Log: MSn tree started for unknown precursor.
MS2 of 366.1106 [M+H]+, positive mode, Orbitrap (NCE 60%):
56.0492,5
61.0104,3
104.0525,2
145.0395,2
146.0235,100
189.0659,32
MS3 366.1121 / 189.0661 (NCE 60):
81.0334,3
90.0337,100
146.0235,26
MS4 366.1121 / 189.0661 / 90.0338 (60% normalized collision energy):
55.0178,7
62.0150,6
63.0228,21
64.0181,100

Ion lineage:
C16H20N3O5S+, minus C6H11NO3S gives C10H9N2O2+
1. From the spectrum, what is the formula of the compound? C16H19N3O5S
2. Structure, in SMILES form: CSCCC(NC(=O)C(C)n1c(=O)[nH]c2ccccc2c1=O)C(=O)O
3. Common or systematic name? EiM07-17664
